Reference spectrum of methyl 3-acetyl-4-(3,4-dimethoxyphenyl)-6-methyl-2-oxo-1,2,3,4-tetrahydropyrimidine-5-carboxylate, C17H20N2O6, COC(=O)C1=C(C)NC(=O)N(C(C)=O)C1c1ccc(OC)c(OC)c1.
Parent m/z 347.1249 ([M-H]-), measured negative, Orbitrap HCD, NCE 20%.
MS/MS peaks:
347.124 100
41.998 49
305.114 28
58.029 27
262.108 2
